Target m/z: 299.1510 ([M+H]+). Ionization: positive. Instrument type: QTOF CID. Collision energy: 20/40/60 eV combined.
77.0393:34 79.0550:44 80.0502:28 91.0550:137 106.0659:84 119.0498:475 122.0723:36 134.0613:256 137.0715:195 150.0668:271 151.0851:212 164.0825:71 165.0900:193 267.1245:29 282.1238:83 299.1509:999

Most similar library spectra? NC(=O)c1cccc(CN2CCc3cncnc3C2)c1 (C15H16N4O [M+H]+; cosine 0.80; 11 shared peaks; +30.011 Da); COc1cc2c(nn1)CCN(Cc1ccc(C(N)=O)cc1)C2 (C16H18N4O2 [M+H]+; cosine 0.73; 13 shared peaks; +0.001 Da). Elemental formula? C16H18N4O2. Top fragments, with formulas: 150.0668 C7H8N3O+; 134.0613 C8H8NO+; 119.0498 C8H7O+. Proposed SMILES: COc1cc2c(nn1)CCN(Cc1cccc(C(N)=O)c1)C2.
